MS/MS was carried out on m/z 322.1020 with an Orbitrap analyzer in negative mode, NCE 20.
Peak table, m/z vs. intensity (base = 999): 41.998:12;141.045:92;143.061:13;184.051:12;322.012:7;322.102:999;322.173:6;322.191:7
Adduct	[M-H]-
Candidate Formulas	C18H17N3OS (+0.1 ppm), C7H17ClF3N7O2 (+2.6 ppm), C13H12F3N7 (-4.2 ppm); 27 CHNOPSFCl formulas within 5 ppm
Formula	C18H17N3OS
Fragments	141.045 C9H5N2-
Smiles	O=C(NN=Cc1c[nH]c2ccccc12)c1csc2c1CCCC2
